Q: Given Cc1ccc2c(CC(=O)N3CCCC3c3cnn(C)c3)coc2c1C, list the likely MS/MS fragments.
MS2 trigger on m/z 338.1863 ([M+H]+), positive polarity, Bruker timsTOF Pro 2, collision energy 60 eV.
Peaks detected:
70.066 75
77.039 11
83.061 8
91.055 52
92.050 7
93.058 17
94.066 24
95.061 43
105.070 7
108.082 12
109.078 7
115.055 22
116.063 40
119.061 10
120.069 10
129.071 12
131.086 27
133.077 11
135.092 27
159.081 100
Collision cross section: 175.4
